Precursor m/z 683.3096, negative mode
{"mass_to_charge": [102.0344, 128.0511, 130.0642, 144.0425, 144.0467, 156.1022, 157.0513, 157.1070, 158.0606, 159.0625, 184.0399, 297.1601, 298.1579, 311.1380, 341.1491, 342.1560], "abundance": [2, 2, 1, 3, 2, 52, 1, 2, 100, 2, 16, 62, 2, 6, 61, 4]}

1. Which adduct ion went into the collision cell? [2M-H]-
2. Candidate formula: C19H22N2O4
3. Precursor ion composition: C38H43N4O8-
4. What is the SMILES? CC(C)C1(C(=O)O)CCN(C(=O)Cn2ccc(=O)c3ccccc32)C1
5. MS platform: Bruker timsTOF Pro 2
6. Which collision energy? 60 eV
7. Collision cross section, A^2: 259.2
